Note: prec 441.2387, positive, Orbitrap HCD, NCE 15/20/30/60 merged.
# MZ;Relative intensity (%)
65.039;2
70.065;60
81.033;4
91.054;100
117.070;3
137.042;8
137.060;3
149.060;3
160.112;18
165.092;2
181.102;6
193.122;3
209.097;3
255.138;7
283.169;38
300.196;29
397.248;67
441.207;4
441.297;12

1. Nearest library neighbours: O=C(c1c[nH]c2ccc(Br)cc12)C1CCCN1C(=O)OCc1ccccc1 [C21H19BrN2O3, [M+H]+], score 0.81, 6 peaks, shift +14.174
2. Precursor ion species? [M+H]+
3. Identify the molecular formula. C25H32N2O5
4. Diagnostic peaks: 91.054 = benzyl/tropylium, 70.065 = pyrrolinium (proline/pyrrolidine immonium)
5. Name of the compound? BENZYL 2-{[2-(3,4-DIETHOXYPHENYL)ETHYL]CARBAMOYL}PYRROLIDINE-1-CARBOXYLATE
6. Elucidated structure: CCOc1ccc(CCNC(=O)C2CCCN2C(=O)OCc2ccccc2)cc1OCC
